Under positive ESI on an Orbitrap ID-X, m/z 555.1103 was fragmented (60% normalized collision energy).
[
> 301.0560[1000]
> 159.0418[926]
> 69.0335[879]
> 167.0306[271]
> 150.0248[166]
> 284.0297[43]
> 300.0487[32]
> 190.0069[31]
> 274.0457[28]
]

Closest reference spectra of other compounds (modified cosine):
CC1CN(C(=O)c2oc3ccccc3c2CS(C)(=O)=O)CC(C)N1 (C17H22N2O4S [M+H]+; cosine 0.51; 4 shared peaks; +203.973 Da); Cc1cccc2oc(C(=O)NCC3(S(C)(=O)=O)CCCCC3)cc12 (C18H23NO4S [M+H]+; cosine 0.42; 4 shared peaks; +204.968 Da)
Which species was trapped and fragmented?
[M+H]+
Neutral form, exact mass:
554.1036
Q: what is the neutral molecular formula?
C27H18F4N4O3S
Propose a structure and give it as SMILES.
N#Cc1c(Oc2ccc(F)c(NC(=O)Cc3cccc(C(F)(F)F)c3)c2)ccc2nc(NC(=O)C3CC3)sc12
